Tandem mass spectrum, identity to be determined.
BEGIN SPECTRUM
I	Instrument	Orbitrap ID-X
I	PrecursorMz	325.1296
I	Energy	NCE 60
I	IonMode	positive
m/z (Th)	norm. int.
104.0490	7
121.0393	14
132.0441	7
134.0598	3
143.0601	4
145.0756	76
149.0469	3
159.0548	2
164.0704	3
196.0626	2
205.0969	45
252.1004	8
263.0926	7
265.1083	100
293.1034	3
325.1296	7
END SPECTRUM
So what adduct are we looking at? [M+H]+. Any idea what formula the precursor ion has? C17H17N4O3+. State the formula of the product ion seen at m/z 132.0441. C8H6NO+. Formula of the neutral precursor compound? C17H16N4O3. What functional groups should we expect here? amide, methoxy, benzene ring, pyridine, pyrimidine. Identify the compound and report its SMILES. COCC(=O)Nc1ccc(-n2c(C)nc3ncccc3c2=O)cc1.
